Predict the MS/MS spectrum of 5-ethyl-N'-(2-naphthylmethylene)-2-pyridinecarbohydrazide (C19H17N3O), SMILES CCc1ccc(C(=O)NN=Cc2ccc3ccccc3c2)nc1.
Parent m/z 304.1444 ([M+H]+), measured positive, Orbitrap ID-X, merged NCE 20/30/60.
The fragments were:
up to 5%: 95.0489	108.0807 [C7H10N+]	286.1340 [C19H16N3+] | 5 to 30%: 106.0650 [C7H8N+]	133.0759 [C8H9N2+]	145.0648	151.0865 [C8H11N2O+]	154.0650 [C11H8N+]	155.0604 | over 30%: 79.0540	124.0756	304.1445 [C19H18N3O+]
